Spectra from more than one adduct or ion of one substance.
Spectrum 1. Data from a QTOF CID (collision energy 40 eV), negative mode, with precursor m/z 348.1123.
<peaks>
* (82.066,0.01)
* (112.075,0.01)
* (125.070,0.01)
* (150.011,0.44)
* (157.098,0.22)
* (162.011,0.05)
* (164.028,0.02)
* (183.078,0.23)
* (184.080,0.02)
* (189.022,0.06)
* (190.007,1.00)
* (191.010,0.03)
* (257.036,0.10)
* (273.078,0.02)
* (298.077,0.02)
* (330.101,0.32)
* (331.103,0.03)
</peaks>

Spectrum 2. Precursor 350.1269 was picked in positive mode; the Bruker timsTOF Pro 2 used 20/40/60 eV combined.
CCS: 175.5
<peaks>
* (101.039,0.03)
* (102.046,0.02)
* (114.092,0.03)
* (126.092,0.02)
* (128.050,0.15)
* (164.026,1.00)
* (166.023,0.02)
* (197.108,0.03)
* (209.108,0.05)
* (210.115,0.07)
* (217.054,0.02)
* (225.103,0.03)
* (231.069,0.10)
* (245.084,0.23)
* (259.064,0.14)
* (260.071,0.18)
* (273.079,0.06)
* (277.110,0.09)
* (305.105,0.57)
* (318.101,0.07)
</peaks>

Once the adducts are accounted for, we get 349.1196 from 348.1123 as [M-H]-; 349.1196 from 350.1269 as [M+H]+.
Which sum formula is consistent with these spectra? C17H20ClN3O3. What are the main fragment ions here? from the [M-H]- precursor, 330.101 C17H17ClN3O2-, 190.007 C10H5ClNO-, 183.078 C8H11N2O3-, 157.098 C7H13N2O2-, 150.011 C8H5ClN-. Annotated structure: COCC1(C(N)=O)CCCN1C(=O)Cn1ccc2ccc(Cl)cc21.
